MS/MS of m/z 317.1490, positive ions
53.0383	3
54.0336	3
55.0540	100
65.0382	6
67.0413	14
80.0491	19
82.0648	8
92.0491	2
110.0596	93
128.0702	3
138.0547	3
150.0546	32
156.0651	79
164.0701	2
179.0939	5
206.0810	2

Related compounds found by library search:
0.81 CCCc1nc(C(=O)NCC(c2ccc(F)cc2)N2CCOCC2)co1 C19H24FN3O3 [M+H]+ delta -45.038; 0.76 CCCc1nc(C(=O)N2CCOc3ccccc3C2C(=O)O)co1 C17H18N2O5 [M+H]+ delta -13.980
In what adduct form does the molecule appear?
[M+H]+
Which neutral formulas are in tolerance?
C12H21ClN6O2 (+0.9 ppm), C17H20N2O4 (-1.8 ppm), C7H22Cl2N10 (+3.6 ppm); 22 CHNOPSFCl formulas within 5 ppm
Proposed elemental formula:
C17H20N2O4
Neutral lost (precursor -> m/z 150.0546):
C9H13NO2
Record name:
6-methoxy-2-methyl-4-(2-propyl-1,3-oxazole-4-carbonyl)-3,4-dihydro-2H-1,4-benzoxazine
Deduced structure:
CCCc1nc(C(=O)N2CC(C)Oc3ccc(OC)cc32)co1
Which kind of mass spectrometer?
Orbitrap ID-X
CE:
60% (normalized)
